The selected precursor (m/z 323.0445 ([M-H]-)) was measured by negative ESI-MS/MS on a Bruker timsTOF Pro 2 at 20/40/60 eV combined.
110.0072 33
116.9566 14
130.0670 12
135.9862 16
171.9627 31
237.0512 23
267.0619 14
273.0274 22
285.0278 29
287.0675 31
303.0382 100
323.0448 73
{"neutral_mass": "324.0511", "candidate_formulas": "C12H15ClF2N2O2S (+2.1 ppm), C18H10F2N2S (-4.6 ppm), C8H18Cl2N2O7 (+8.2 ppm), C9H10F6N2O4 (-8.3 ppm); 100 CHNOPSFCl formulas within 10 ppm", "formula": "C12H15ClF2N2O2S", "smiles": "O=C(NCc1ccc(Cl)s1)N1CCC(F)(F)C(CO)C1", "name": "N-[(5-chlorothiophen-2-yl)methyl]-4,4-difluoro-3-(hydroxymethyl)piperidine-1-carboxamide"}
